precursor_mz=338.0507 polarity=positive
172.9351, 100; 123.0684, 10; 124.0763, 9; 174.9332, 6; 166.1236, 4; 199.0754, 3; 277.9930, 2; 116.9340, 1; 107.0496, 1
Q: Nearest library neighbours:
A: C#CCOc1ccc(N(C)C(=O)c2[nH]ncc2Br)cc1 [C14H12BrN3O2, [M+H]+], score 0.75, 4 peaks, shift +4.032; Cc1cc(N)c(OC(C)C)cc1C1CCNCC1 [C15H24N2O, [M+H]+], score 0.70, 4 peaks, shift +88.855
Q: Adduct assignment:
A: [M+H]+
Q: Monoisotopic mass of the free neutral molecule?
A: 337.0426
Q: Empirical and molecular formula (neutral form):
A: C14H16BrN3O2
Q: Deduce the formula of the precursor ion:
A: C14H17BrN3O2+
Q: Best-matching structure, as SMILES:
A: Cc1cc(OC(C)C)ccc1NC(=O)c1[nH]ncc1Br
Q: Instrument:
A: Bruker timsTOF Pro 2
Q: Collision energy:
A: 40 eV
Q: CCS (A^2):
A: 172.6
